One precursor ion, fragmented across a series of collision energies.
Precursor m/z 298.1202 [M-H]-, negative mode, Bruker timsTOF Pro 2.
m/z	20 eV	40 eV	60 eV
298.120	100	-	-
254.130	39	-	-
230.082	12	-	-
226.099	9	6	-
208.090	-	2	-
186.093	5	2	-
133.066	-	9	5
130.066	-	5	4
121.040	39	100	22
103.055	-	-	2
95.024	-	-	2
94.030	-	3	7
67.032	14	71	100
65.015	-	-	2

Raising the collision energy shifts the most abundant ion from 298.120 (C16H16N3O3-) to 67.032 (C3H3N2-).
Fragment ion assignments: 254.130 C15H16N3O-, 230.082 C13H12NO3-, 121.040 C6H5N2O-, 67.032 C3H3N2-. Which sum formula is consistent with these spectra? C16H17N3O3. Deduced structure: O=C(O)c1cccc2c1CCN(C(=O)CCn1cccn1)C2.
